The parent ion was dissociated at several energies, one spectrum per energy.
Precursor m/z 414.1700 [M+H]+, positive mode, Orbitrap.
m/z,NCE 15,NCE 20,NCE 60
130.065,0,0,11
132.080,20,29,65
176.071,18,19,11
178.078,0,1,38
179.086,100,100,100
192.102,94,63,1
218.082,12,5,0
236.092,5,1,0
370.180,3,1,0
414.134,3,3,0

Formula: C26H23NO4
Smiles: O=C(O)CC1Cc2ccccc2CN1C(=O)OCC1c2ccccc2-c2ccccc21
